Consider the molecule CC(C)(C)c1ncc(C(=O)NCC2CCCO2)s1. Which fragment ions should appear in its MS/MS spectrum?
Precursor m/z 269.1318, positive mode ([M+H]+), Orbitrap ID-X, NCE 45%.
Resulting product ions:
142.0684 100
86.0057 85
168.0478 63
127.0449 39
140.0528 28
269.1321 23
185.0744 12
83.9901 9
254.1085 8
170.0509 7
57.0698 5
85.0647 4
129.0117 3
111.9851 3
67.0540 3
153.0243 2
